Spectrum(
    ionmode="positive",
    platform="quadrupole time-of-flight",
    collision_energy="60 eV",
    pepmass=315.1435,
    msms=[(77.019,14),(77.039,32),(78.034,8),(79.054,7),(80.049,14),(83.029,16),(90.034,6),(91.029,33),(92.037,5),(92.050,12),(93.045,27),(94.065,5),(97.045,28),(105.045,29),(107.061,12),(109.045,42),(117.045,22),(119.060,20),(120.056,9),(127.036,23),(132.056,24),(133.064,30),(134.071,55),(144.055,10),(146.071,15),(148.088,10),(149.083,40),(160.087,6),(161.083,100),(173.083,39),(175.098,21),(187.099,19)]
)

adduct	[M+H]+
neutral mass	314.1354
formula	C14H17F3N4O
rdbe	7
groups	alcohol; aniline nitrogen; nitrile; trifluoromethyl
smiles	Cc1nnc(N2CCCC(O)(C(F)(F)F)CC2)c(C#N)c1C
name	3-[4-hydroxy-4-(trifluoromethyl)azepan-1-yl]-5,6-dimethylpyridazine-4-carbonitrile
